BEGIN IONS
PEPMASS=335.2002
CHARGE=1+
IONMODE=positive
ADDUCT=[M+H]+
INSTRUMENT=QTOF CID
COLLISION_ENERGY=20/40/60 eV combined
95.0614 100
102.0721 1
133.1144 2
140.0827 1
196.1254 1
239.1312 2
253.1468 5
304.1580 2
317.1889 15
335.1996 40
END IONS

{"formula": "C16H23FN6O", "groups": "amide; tertiary amine; pyrrolidine; pyrazole", "smiles": "n1ccc(CC(=O)N(C)CC2CC(F)CN2Cc2cnn(C)c2)[nH]1"}
